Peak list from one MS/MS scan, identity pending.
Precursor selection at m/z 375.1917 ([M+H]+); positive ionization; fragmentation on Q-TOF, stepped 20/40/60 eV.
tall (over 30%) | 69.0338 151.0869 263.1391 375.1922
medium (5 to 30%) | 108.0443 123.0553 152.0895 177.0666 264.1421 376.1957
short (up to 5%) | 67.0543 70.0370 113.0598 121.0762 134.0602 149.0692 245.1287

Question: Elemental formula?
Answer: C20H26N2O5
Question: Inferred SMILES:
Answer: O=C(CC1CCOC1)Nc1cccc2c1OCCN2C(=O)CC1CCOC1
